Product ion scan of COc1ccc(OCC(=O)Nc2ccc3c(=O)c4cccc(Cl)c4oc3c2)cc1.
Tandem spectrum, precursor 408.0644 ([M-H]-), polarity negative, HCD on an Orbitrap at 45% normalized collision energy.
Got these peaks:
**+++ 30-100%** 108.0210,284.0113,335.0349
**++ 5-30%** 123.0444,145.0510,229.0051,244.0163,245.0003,350.0585
**+ 0-5%** 238.0520,247.0161,408.0669
